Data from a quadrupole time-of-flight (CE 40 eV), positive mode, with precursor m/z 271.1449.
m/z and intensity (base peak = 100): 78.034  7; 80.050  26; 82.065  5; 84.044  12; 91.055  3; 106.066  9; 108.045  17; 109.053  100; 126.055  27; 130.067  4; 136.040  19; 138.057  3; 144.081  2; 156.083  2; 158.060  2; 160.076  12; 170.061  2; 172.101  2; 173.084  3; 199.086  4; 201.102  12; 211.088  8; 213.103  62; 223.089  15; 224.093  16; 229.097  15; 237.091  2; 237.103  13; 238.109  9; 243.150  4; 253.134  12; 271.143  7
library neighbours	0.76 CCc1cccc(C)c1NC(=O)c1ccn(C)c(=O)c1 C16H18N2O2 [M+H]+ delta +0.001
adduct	[M+H]+
candidate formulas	C16H18N2O2 (+2.9 ppm), C15H23ClO2 (-3.8 ppm), C8H22N4O4S (+5.4 ppm), C13H22N2O2S (-9.5 ppm); 19 CHNOPSFCl formulas within 10 ppm
formula	C16H18N2O2
fragments	213.103 C13H13N2O+, 109.053 C6H7NO+, 80.050 C5H6N+
smiles	CCCc1ccccc1NC(=O)c1ccn(C)c(=O)c1
